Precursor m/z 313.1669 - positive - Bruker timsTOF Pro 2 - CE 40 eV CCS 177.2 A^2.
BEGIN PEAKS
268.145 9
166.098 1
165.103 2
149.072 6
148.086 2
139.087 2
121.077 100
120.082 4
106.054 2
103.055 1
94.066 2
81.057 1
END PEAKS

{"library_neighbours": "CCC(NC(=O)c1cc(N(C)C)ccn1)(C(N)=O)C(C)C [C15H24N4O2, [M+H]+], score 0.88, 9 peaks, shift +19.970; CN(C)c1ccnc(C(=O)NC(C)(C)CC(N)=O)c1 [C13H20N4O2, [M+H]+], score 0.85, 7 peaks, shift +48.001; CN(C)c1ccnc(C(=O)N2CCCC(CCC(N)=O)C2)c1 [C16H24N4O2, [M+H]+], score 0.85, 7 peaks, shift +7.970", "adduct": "[M+H]+", "formula": "C17H20N4O2", "neutral_losses": "CH3NO (formamide (or NH3 + CO)) to 268.145", "smiles": "c1ccccc1C(C)(NC(=O)c1cc(N(C)C)ccn1)C(N)=O"}
